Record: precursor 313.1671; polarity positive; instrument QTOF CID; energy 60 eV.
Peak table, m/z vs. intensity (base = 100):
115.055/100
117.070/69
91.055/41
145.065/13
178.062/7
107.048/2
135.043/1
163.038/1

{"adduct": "[M+H]+", "neutral_mass": "312.1586", "precursor_ion": "C17H21N4O2+", "fragments": "117.070 C9H9+, 115.055 C9H7+, 91.055 C7H7+", "diagnostic_ions": "91.055 = benzyl/tropylium", "formula": "C17H20N4O2", "rdbe": "10", "groups": "amide; benzene ring; pyrazole", "smiles": "CC(C)c1n[nH]c(C(N)=O)c1NC(=O)c1cccc2c1CCC2"}
